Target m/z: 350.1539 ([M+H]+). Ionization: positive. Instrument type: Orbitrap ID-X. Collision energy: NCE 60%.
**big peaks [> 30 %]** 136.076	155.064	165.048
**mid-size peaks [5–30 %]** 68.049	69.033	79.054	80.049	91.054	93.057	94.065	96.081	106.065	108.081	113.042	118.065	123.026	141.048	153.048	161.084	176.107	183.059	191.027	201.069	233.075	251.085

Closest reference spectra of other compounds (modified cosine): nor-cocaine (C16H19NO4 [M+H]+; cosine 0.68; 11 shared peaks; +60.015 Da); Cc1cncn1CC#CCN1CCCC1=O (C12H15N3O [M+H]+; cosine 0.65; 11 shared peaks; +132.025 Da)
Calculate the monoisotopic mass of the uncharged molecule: 349.1460
Empirical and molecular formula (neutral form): C17H23N3O3S
From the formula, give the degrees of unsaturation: 8
Output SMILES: COC(=O)c1nc(NC(=O)CCCn2cccc2)sc1CC(C)C
